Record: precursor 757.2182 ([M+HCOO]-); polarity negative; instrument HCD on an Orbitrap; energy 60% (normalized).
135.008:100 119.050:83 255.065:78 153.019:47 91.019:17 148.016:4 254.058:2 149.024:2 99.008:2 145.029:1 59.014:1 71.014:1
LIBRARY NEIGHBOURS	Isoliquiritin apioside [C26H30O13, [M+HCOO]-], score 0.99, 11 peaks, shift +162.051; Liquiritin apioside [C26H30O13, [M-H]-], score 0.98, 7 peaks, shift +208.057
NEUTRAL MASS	712.2215
FORMULA	C32H40O18
FRAGMENTS	255.065 C15H11O4-, 153.019 C7H5O4-, 135.008 C7H3O3-, 119.050 C8H7O-, 91.019 C6H3O-
CLASS	Flavonoid glycosides
NP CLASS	Shikimates and Phenylpropanoids / Flavonoids
SMILES	O=C1CC(c2ccc(OC3OC(CO)C(O)C(O)C3OC3OCC(O)(CO)C3O)cc2)Oc2cc(OC3OC(CO)C(O)C(O)C3O)ccc21
NAME	Glucoquiritin apioside
REPORTED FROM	Glycyrrhiza uralensis, Glycyrrhiza inflata
